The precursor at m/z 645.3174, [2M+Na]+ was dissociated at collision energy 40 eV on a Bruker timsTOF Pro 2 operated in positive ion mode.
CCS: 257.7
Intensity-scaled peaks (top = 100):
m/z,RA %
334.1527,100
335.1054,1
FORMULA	C18H21N3O2
PRECURSOR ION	C36H42N6NaO4+
FRAGMENTS	334.1527 C18H21N3NaO2+
